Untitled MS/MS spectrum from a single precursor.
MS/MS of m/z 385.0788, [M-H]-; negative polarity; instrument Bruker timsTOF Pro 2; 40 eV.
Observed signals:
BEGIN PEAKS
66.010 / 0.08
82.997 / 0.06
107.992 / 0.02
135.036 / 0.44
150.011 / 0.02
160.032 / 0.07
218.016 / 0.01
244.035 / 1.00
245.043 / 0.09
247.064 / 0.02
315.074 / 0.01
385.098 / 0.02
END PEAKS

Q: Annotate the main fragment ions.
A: 244.035 C12H7FN3S-, 160.032 C8H3FN3-
Q: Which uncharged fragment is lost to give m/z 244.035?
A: C6H7NO3
Q: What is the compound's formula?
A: C18H15FN4O3S
Q: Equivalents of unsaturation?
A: 13
Q: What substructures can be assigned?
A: carboxylic acid, amide, benzene ring, pyrrolidine, thiophene, aryl fluoride
Q: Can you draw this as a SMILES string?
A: O=C(O)C1CCCN1C(=O)c1nc(-c2cccs2)n(-c2cccc(F)c2)n1
